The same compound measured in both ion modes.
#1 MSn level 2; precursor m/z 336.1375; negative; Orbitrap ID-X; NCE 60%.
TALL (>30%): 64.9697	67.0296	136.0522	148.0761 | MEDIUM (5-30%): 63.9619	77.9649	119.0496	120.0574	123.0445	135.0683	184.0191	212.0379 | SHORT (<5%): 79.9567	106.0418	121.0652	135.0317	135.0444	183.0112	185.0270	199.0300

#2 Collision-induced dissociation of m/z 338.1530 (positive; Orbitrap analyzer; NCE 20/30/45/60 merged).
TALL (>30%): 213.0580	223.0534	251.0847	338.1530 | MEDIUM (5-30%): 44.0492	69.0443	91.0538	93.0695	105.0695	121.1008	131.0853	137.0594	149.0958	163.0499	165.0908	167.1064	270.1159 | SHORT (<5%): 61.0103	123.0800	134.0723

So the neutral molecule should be 337.1448 from 336.1375 as [M-H]-; 337.1457 from 338.1530 as [M+H]+.
Question: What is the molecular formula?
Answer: C16H23N3O3S
Question: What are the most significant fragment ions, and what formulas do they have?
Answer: from the [M+H]+ precursor, 213.0580 C10H13O3S+, 149.0958 C10H13O+, 121.1008 C9H13+, 105.0695 C8H9+, 44.0492 C2H6N+
Question: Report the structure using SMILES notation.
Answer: CCOc1ccc(S(=O)(=O)NCCCn2ccnc2)c(C)c1C
